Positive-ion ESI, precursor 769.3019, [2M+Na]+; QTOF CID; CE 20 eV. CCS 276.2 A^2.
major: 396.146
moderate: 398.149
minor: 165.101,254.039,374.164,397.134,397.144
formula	C18H23N5O2S
fragments	396.146 C18H23N5NaO2S+
smiles	n1nc(NC(=O)N2CCNC(=O)C2C(C)C)sc1-c1cc(C)cc(C)c1
